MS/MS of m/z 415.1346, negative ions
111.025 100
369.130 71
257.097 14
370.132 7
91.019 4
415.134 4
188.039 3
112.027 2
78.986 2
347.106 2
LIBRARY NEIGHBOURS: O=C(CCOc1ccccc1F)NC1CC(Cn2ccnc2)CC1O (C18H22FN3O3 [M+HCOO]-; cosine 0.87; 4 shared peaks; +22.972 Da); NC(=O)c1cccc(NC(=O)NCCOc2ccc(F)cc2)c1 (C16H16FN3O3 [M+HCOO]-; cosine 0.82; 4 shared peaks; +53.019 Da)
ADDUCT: [M+HCOO]-
FORMULA: C17H23FN2O4S
FRAGMENTS: 369.130 C17H22FN2O4S-, 257.097 C11H17N2O3S-, 188.039 C7H10NO3S-, 111.025 C6H4FO-, 91.019 C6H3O-
SMILES: CS(=O)(=O)CC1(CNC(=O)N2CCC(Oc3cccc(F)c3)C2)CC1
INSTRUMENT: Bruker timsTOF Pro 2
COLLISION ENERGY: 20/40/60 eV combined
CCS: 197.0
